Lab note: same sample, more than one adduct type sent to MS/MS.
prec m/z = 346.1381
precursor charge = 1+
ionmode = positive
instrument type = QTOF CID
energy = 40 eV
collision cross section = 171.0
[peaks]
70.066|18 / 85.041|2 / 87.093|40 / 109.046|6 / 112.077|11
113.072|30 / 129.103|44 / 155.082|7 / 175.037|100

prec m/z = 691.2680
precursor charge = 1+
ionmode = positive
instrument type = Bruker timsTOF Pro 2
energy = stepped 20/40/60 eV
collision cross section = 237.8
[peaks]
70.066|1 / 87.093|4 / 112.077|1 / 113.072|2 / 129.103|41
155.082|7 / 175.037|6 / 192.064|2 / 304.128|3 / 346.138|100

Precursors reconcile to 345.1308 from 346.1381 as [M+H]+, 345.1304 from 691.2680 as [2M+H]+.
What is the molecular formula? C15H18F3N3O3
Base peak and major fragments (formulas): from the [M+H]+ precursor, 175.037 C8H6F3O+; 129.103 C6H13N2O+; 113.072 C5H9N2O+; 87.093 C4H11N2+; 70.066 C4H8N+
Deduced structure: CC(=O)N1CCC(NC(=O)NCc2cccc(OC(F)(F)F)c2)C1
